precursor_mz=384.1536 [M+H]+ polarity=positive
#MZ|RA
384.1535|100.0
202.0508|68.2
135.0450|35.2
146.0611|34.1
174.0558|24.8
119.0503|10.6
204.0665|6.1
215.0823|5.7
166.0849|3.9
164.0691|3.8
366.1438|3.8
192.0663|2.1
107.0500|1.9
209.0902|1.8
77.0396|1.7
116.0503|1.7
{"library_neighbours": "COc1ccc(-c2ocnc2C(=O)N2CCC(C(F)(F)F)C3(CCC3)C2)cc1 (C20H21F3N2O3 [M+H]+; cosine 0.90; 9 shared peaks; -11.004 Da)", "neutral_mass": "383.1457", "candidate_formulas": "C18H20F3N3O3 (+1.7 ppm), C10H24F3N5O5S (+3.4 ppm), C11H17F4N9O2 (+5.7 ppm); 101 CHNOPSFCl formulas within 10 ppm", "formula": "C18H20F3N3O3", "precursor_ion": "C18H21F3N3O3+", "fragments": "204.0665 C11H10NO3+, 202.0508 C11H8NO3+, 166.0849 C7H11F3N+", "groups": "amide; methoxy; tertiary amine; benzene ring; pyrrolidine; trifluoromethyl", "smiles": "COc1ccc(-c2ocnc2C(=O)NCC2CCN(CC(F)(F)F)C2)cc1", "instrument": "Bruker timsTOF Pro 2", "collision_energy": "20/40/60 eV combined", "ccs": "182.8"}
